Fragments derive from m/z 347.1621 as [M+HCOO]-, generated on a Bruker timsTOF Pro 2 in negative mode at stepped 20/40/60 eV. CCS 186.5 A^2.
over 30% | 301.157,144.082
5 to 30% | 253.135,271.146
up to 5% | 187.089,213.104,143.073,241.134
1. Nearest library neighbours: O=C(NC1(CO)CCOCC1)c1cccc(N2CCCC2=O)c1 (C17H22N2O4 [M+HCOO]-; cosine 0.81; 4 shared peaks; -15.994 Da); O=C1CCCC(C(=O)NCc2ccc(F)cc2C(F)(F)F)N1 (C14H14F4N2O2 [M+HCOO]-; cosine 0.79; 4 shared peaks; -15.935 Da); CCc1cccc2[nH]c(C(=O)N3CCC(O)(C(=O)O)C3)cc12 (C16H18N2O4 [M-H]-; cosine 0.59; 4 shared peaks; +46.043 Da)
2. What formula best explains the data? C17H22N2O3
3. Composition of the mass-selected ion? C18H23N2O5-
4. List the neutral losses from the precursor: CH2O2 (formic acid from the adduct) to 301.157
5. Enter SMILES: Cc1ccc2[nH]c(C(=O)NC3CC(CO)(CO)C3)cc2c1C
